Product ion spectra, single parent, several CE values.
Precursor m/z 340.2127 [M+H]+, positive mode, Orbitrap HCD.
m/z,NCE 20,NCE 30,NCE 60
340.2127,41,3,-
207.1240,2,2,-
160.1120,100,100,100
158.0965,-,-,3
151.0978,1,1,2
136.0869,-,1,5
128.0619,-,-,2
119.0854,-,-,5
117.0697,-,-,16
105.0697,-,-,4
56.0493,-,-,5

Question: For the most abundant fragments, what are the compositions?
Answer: 160.1120 C11H14N+; 117.0697 C9H9+
Question: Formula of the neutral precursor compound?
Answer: C19H25N5O
Question: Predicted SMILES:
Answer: Cc1nc2n(n1)CCCC2NC(=O)C(C)N1CCc2ccccc2C1
